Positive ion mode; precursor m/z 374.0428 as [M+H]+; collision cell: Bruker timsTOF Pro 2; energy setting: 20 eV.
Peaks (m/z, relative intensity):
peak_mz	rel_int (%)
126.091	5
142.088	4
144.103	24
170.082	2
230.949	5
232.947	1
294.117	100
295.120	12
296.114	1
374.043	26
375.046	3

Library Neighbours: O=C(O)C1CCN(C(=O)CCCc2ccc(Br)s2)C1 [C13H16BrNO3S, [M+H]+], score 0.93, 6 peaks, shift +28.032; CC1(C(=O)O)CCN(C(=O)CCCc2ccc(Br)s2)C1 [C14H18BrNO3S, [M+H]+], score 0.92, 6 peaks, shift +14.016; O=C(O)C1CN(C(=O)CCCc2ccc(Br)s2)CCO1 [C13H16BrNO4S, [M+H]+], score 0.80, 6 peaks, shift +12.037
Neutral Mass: 373.0347
Formula: C15H20BrNO3S
Fragments: 294.117 C15H20NO3S+; 144.103 C7H14NO2+; 126.091 C7H12NO+
Neutral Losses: BrH (hydrogen bromide) to 294.117
Groups: carboxylic acid, amide, piperidine, thiophene, aryl bromide
Smiles: O=C(O)CC1CCN(C(=O)CCCc2ccc(Br)s2)CC1
